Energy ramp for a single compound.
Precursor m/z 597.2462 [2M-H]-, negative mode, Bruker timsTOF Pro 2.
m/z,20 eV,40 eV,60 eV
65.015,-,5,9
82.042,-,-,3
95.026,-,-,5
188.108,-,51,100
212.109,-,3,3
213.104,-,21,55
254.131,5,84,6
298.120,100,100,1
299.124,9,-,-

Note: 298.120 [C16H16N3O3-] is the top peak at low CE, replaced by 188.108 [C12H14NO-] once the energy is high.
FRAGMENTS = 298.120 C16H16N3O3-; 254.131 C15H16N3O-; 188.108 C12H14NO-
FORMULA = C16H17N3O3
SMILES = CC1(c2ccccc2)CC(C(=O)Nc2cc(C(=O)O)[nH]n2)C1
